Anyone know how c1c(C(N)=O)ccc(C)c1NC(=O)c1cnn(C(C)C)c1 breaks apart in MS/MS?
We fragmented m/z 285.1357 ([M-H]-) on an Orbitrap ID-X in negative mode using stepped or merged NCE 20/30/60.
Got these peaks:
BIG PEAKS, above 30% of base peak: 109.0767 [C6H9N2-]	285.1357 [C15H17N4O2-]
MID-SIZE PEAKS, 5-30%: 41.9982 [CNO-]	67.0298 [C3H3N2-]	149.0717 [C8H9N2O-]	175.0507 [C9H7N2O2-]
